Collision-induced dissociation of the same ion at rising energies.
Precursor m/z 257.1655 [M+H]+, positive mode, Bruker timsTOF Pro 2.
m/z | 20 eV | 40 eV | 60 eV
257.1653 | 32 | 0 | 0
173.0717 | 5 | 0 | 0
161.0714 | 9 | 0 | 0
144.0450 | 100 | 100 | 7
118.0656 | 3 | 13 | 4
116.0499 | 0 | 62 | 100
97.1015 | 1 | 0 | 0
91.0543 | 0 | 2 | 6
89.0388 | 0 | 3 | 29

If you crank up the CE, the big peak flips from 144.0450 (C9H6NO+) to 116.0499 (C8H6N+).
FRAGMENTS: 144.0450 C9H6NO+, 118.0656 C8H8N+, 116.0499 C8H6N+
FORMULA: C16H20N2O
SMILES: CC(C)(CNC(=O)c1cccc2[nH]ccc12)C1CC1
